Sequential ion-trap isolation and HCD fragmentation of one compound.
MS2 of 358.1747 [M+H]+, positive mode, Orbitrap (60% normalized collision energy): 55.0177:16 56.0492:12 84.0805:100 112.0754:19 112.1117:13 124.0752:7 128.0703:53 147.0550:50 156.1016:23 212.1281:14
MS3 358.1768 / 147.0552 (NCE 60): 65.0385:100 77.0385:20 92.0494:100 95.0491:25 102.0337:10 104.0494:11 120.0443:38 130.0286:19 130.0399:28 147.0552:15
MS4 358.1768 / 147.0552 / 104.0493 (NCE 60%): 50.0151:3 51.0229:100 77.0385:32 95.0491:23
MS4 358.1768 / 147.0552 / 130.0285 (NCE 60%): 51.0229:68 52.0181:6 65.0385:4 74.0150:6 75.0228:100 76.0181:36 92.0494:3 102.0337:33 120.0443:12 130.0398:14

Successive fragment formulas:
C19H24N3O4+, minus C11H17NO3 gives C8H7N2O+, minus CHNO gives C7H6N+
C19H24N3O4+, minus C11H17NO3 gives C8H7N2O+, minus H3N gives C8H4NO+
What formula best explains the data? C19H23N3O4
Proposed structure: CCOC(=O)C1CCCN(C(=O)CCn2cnc3ccccc3c2=O)C1
Identify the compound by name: ethyl 1-(3-(4-oxoquinazolin-3(4H)-yl)propanoyl)piperidine-3-carboxylate
